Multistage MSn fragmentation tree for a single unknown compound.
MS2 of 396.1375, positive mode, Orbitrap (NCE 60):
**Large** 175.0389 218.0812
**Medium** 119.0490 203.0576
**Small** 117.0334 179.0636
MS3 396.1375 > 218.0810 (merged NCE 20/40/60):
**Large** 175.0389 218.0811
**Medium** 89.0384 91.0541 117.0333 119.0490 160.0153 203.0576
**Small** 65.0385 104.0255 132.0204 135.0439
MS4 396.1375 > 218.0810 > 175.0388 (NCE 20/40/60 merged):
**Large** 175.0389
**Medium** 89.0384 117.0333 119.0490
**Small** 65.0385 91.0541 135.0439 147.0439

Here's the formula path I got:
C21H22N3O3S+ -(C9H10N2S)-> C12H12NO3+ -(C2H5N)-> C10H7O3+
Question: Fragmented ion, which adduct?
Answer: [M+H]+
Question: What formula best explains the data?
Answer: C21H21N3O3S
Question: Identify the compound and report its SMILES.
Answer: COc1cccc2cc(C(=O)NCCn3nc(C)c(-c4ccsc4)c3C)oc12
